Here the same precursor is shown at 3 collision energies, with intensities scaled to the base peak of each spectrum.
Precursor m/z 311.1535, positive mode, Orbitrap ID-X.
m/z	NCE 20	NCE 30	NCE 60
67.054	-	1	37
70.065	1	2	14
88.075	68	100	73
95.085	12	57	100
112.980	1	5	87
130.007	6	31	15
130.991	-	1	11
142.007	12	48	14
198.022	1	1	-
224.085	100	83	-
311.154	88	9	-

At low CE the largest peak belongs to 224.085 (C10H14N3OS+); by high CE, 95.085 (C7H11+) is largest.
Adduct	[M+H]+
Formula	C14H22N4O2S
Smiles	O=C(NCC1(N2CCOCC2)CCCCC1)c1cnsn1
